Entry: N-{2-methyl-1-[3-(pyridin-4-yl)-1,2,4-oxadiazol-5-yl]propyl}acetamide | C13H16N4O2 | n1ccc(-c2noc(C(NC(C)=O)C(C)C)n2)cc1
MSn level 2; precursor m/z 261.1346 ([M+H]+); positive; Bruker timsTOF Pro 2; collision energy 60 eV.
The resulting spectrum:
78.035 96 C5H4N+
79.042 74 C5H5N+
103.030 37 C6H3N2+
105.045 999 C6H5N2+
120.056 44 C6H6N3+
121.040 227 C6H5N2O+
148.051 29 C7H6N3O+
Ion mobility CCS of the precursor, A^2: 170.0
